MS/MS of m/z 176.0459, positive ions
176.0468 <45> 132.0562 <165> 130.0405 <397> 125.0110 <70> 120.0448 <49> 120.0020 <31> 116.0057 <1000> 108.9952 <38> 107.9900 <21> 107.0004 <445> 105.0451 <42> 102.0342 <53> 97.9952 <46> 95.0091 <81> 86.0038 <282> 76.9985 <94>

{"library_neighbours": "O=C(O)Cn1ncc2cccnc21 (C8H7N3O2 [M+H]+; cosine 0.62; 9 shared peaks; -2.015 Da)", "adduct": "[M+H]+", "formula": "C8H5N3O2", "instrument": "Orbitrap ID-X", "collision_energy": "NCE 30"}
